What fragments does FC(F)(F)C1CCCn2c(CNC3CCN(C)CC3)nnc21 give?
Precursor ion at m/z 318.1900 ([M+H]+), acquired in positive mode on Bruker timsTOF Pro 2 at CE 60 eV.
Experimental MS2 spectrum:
m/z 70.066 | 67 <C4H8N+>; 78.035 | 12 <C5H4N+>; 84.081 | 18 <C5H10N+>; 96.081 | 14 <C6H10N+>; 98.097 | 72 <C6H12N+>; 105.045 | 41 <C6H5N2+>; 122.072 | 8 <C6H8N3+>; 123.079 | 12 <C6H9N3+>; 132.056 | 83 <C7H6N3+>; 152.062 | 44 <C7H7FN3+>; 172.069 | 32 <C7H8F2N3+>; 192.074 | 100 <C7H9F3N3+>
